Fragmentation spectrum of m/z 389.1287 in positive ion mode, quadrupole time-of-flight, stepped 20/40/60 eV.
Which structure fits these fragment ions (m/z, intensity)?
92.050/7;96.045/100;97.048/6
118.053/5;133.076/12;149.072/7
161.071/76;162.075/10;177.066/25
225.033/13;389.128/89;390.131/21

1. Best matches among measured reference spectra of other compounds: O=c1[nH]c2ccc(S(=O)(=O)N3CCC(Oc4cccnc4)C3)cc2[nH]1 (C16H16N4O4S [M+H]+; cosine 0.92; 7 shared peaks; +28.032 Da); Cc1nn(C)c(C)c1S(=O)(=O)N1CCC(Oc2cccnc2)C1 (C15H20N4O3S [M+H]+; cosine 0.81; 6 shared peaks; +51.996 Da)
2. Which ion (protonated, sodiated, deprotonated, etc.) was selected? [M+H]+
3. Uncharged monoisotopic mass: 388.1205
4. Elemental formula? C18H20N4O4S
5. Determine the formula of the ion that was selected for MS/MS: C18H21N4O4S+
6. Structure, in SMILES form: Cn1c(=O)n(C)c2cc(S(=O)(=O)N3CCC(Oc4cccnc4)C3)ccc21
